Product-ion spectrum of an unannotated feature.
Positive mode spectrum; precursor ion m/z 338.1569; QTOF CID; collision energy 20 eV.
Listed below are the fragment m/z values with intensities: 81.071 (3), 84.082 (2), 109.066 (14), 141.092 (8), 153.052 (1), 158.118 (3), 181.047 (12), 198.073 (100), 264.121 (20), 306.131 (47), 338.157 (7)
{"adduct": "[M+H]+", "fragments": "306.131 C17H18F2NO2+, 264.121 C15H16F2NO+, 198.073 C10H10F2NO+, 181.047 C10H7F2O+, 141.092 C8H13O2+", "neutral_losses": "CH4O (methanol) to 306.131, C3H6O2 (C3H6O2 (methyl acetate or propionic acid)) to 264.121", "formula": "C18H21F2NO3", "groups": "ester, amide, methoxy, benzene ring, aryl fluoride", "smiles": "COC(=O)CC1(NC(=O)C2CC2c2cc(F)ccc2F)CCCC1", "name": "methyl 2-{1-[2-(2,5-difluorophenyl)cyclopropaneamido]cyclopentyl}acetate"}
